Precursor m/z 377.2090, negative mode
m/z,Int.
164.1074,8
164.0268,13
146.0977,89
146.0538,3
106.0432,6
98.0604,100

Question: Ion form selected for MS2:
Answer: [M+HCOO]-
Question: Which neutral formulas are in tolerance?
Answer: C19H28N2O3 (+2.4 ppm), C13H29N6O2P (+5.5 ppm), C19H28F4 (-5.8 ppm), C12H25FN8O2 (+7.1 ppm), C24H28O (-9.7 ppm); 19 CHNOPSFCl formulas within 10 ppm
Question: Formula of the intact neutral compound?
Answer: C19H28N2O3
Question: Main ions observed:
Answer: 164.1074 C10H14NO-, 146.0977 C10H12N-, 98.0604 C5H8NO-
Question: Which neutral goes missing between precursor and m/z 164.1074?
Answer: C10H15NO4
Question: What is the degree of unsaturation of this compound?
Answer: 7
Question: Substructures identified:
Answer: amide; methoxy; benzene ring
Question: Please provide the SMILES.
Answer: COc1ccccc1C(C)(C)CNC(=O)CCNC(=O)C1CC1C
Question: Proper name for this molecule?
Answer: N-[2-(2-methoxyphenyl)-2-methylpropyl]-3-[(2-methylcyclopropyl)formamido]propanamide
Question: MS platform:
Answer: Bruker timsTOF Pro 2
Question: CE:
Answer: 40 eV
Question: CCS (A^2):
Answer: 190.7
